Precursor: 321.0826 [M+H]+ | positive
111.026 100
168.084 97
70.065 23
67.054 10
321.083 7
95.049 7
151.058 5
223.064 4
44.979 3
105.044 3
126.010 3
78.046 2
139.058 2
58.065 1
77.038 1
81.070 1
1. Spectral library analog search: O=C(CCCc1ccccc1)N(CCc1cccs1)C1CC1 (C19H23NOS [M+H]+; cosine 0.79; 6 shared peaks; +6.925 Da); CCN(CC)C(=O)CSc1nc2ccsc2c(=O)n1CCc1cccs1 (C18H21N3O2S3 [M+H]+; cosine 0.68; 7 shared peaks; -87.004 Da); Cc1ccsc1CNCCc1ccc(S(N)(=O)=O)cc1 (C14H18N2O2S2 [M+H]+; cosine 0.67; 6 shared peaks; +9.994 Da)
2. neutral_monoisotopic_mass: 320.0750
3. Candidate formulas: C16H17ClN2OS (+1.0 ppm), C12H20Cl2F2O3 (-1.4 ppm), C8H15F3N4O4S (-4.0 ppm); 38 CHNOPSFCl formulas within 5 ppm
4. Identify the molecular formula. C16H17ClN2OS
5. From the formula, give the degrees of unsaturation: 9
6. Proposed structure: c1ccc(Cl)c(NC(=O)N(CCc2cccs2)C2CC2)c1
7. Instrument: Orbitrap ID-X
8. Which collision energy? merged NCE 15/20/60
